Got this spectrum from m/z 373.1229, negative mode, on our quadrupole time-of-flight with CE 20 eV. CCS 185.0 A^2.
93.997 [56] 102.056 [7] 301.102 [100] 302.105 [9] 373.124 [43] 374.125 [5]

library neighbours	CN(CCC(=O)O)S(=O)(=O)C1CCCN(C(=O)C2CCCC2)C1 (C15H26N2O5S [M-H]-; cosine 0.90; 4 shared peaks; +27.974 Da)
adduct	[M-H]-
candidate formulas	C19H22N2O4S (+0.4 ppm), C12H28ClN4O3PS (-1.7 ppm), C21H24Cl2N2 (-3.9 ppm); 115 CHNOPSFCl formulas within 10 ppm
formula	C19H22N2O4S
fragments	301.102 C16H17N2O2S-; 102.056 C4H8NO2-; 93.997 CH4NO2S-
rdbe	10
smiles	C(=O)(O)CCN(C)S(=O)(=O)N1Cc2ccccc2CC1c1ccccc1
